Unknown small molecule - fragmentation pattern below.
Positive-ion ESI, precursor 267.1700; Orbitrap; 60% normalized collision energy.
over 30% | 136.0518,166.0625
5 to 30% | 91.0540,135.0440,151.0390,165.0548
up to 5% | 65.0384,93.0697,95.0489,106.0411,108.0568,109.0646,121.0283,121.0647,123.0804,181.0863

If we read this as [M+H]+, the neutral should be 267.1700 - 1.0073 = 266.1627 Da.
My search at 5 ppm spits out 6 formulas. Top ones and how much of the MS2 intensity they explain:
C12H24F2N2S -0.4 ppm, 52%
C14H22N2O3 -1.2 ppm, 100%
C7H22N8OS -3.8 ppm, 6%
C7H19FN8O2 +4.6 ppm, 27%
m/z 136.0518 is explained by C14H22N2O3 as C8H8O2+; no subformula of C12H24F2N2S matches it.
Best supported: C14H22N2O3, mass error -1.2 ppm, RDBE 5.
Annotated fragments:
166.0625 C9H10O3+, loss of C5H13N2
165.0548 C9H9O3+, loss of C5H14N2
151.0390 C8H7O3+, loss of C6H16N2
136.0518 C8H8O2+, loss of C6H15N2O
135.0440 C8H7O2+, loss of C6H16N2O
108.0568 C7H8O+, loss of C7H15N2O2
91.0540 C7H7+, loss of C7H16N2O3; benzyl/tropylium
Which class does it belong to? Phenylmethylamines
Confirmed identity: Trimetazidine, C14H22N2O3, COc1ccc(CN2CCNCC2)c(OC)c1OC
